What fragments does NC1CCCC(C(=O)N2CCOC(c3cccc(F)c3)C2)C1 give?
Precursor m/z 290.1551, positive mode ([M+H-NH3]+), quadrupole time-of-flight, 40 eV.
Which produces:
strong (>30%): 81.0702 [C6H9+] 182.0983 [C10H13FNO+]
medium (5-30%): 77.0386 [C6H5+] 79.0544 [C6H7+] 123.0608 [C8H8F+] 147.0609 [C10H8F+] 164.0869 [C10H11FN+] 290.1558 [C17H21FNO2+]
weak (<5%): 70.0291 [C3H4NO+] 99.0442 [C5H7O2+] 103.0544 [C8H7+] 109.0448 [C7H6F+] 109.0653 [C7H9O+] 135.0612 [C9H8F+] 136.0556 [C8H7FN+] 138.0720 [C8H9FN+] 153.0914 [C9H13O2+] 162.0715 [C10H9FN+] 208.0772 [C11H11FNO2+] 262.1607 [C16H21FNO+]
